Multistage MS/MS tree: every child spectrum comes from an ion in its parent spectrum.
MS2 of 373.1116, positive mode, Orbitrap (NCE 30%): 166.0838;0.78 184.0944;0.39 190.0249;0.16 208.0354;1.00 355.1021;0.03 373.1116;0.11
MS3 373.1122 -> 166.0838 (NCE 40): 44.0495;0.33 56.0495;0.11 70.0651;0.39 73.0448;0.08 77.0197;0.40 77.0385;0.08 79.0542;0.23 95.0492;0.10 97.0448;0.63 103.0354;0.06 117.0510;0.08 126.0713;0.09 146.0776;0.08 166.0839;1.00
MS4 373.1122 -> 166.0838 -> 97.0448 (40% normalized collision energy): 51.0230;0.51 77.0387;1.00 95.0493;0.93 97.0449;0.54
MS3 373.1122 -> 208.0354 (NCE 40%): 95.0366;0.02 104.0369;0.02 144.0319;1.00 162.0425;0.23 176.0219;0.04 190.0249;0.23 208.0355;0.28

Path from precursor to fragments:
C15H16F3N4O4+ -(C8H5N3O4)-> C7H11F3N+
1. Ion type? [M+H]+
2. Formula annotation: C15H15F3N4O4
3. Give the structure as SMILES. O=C(c1n[nH]c2ccc([N+](=O)[O-])cc12)N1CCC(C(F)(F)F)C(CO)C1
4. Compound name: [1-(5-nitro-1H-indazole-3-carbonyl)-4-(trifluoromethyl)piperidin-3-yl]methanol
